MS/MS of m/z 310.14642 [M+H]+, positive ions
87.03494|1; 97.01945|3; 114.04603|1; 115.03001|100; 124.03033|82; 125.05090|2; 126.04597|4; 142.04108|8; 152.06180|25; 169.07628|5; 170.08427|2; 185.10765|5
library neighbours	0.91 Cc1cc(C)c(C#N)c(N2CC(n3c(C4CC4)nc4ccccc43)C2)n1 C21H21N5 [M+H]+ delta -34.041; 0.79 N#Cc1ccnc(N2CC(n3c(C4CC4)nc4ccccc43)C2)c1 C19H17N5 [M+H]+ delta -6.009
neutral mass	309.1390
candidate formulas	C11H24ClN5OS (+0.4 ppm), C17H16FN5 (+0.5 ppm), C14H25F2NS2 (-1.6 ppm), C14H17F2N5O (-3.1 ppm); 12 CHNOPSFCl formulas within 5 ppm
formula	C17H16FN5
fragments	185.10765 C12H13N2+; 152.06180 C7H7FN3+; 124.03033 C5H3FN3+
smiles	Fc1cnc(N2CC(n3c(C4CC4)nc4ccccc43)C2)nc1
instrument	Orbitrap ID-X
collision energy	NCE 60
